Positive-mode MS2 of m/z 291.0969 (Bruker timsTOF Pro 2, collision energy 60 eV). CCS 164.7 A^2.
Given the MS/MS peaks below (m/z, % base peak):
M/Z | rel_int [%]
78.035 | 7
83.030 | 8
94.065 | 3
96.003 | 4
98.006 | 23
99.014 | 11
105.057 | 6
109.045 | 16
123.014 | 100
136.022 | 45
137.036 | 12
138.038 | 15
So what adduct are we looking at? [M+H]+
Monoisotopic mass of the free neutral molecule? 290.0889
Report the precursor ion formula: C15H16FN2OS+
Major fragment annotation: 109.045 C7H6F+; 99.014 C4H5NS+; 98.006 C4H4NS+
Give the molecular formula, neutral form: C15H15FN2OS
Unsaturation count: 9
Substructure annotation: amide, benzene ring, thiazole, aryl fluoride
Which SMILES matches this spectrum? Cc1ccc(F)c(C(=O)NC(c2nccs2)C2CC2)c1
What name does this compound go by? N-[cyclopropyl(1,3-thiazol-2-yl)methyl]-2-fluoro-5-methylbenzamide
